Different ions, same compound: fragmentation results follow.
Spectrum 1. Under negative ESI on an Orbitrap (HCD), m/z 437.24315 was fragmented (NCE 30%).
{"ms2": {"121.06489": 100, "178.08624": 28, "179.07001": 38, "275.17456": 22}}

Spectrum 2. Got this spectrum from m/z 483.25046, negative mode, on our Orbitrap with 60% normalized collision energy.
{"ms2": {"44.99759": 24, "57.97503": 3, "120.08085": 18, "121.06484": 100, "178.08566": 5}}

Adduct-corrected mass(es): 438.2504 from 437.24315 as [M-H]-; 438.2523 from 483.25046 as [M+HCOO]-.
Composition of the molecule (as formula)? C26H34N2O4. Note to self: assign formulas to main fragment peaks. from the [M-H]- precursor, 275.17456 C16H23N2O2-, 178.08624 C10H12NO2-, 121.06489 C8H9O-. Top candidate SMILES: Cc1ccc(C)c(OCC(=O)NC2CCCCC2NC(=O)COc2cc(C)ccc2C)c1.
